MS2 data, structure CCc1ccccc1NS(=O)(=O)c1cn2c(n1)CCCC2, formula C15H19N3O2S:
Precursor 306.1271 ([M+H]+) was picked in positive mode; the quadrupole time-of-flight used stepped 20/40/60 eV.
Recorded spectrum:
77.0395 2
82.0662 9
106.0661 94
109.0768 3
120.0816 3
121.0885 53
123.0926 18
137.0729 6
185.0386 21
306.1276 100
Collision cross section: 170.1
